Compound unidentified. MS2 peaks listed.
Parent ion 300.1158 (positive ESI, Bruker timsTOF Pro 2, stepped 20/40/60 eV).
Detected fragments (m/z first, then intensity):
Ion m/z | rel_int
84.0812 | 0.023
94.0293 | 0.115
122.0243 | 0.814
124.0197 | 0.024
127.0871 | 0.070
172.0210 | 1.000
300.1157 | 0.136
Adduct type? [M+H]+. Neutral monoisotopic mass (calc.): 299.1081. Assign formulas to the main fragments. 172.0210 C7H4F2NO2+; 127.0871 C6H11N2O+; 94.0293 C5H4NO+. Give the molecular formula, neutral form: C13H15F2N3O3. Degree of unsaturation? 7. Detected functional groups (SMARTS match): amide, lactam, pyridine. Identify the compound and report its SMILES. FC(F)Oc1ccc(C(=O)N(CC)C2CCNC2=O)cn1.
